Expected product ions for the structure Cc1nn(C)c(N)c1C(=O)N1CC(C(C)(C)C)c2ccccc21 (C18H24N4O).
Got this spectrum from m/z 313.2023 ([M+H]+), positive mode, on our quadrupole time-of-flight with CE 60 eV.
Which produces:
145.089 12 / 144.082 7 / 138.067 100 (C6H8N3O+) / 128.050 6 (C9H6N+) / 123.043 12 (C5H5N3O+) / 120.081 7 (C8H10N+) / 118.065 7 (C8H8N+) / 111.080 6 (C7H11O+) / 111.056 15 / 110.072 5 (C5H8N3+) / 106.065 5 (C7H8N+) / 93.045 6 (C5H5N2+) / 83.060 4 / 81.045 8 (C4H5N2+) / 71.061 12 / 68.013 6
CCS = 178.6
